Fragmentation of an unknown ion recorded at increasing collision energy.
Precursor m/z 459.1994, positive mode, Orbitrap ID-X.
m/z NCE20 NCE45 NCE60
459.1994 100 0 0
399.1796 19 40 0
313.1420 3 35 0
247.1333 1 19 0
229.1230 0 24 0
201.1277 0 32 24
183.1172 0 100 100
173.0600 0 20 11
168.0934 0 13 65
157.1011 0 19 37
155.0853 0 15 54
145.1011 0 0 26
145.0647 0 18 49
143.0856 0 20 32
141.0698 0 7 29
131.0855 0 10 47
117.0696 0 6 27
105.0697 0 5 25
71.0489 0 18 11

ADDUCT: [M+Na]+
FRAGMENTS: 399.1796 C23H27O6+; 313.1420 C17H22NaO4+; 247.1333 C15H19O3+; 229.1230 C15H17O2+; 173.0600 C11H9O2+; 157.1011 C12H13+; 145.1011 C11H13+; 145.0647 C10H9O+
FORMULA: C23H32O8
SMILES: C=C1C(=O)OC2CC(COC(=O)C(C)C)=C(C(C)CCCOC(C)=O)C(OC(C)=O)C12
REPORTED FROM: Eriophyllum lanatum
